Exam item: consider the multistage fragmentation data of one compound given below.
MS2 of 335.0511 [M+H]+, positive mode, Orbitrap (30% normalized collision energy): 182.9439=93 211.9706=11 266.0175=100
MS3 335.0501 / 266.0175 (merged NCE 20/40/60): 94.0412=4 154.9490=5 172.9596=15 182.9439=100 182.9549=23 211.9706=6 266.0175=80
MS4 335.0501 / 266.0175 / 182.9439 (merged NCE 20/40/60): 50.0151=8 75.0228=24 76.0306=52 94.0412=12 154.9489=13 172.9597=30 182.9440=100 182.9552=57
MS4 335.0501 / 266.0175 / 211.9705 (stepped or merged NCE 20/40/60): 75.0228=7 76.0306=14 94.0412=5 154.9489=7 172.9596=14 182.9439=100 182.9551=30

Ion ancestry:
C14H16BrN4O+, minus C2H3N3 gives C12H13BrNO+, minus C5H9N gives C7H4BrO+
C14H16BrN4O+, minus C2H3N3 gives C12H13BrNO+, minus C4H6 gives C8H7BrNO+
1. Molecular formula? C14H15BrN4O
2. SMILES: O=C(c1cccc(Br)c1)N1CCC(n2ccnn2)CC1
